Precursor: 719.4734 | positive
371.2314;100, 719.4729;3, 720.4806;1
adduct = [2M+Na]+
formula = C20H32N2O3
instrument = Bruker timsTOF Pro 2
collision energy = stepped 20/40/60 eV
ccs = 275.0
